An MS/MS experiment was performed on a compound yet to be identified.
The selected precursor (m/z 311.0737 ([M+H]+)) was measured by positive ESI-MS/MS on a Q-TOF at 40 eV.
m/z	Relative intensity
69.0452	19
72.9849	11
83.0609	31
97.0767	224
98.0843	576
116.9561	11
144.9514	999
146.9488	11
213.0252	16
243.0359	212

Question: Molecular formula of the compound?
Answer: C13H15ClN4OS
Question: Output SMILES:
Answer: CN1CCN(C(=O)c2ccc(Cl)s2)CC1c1ncc[nH]1
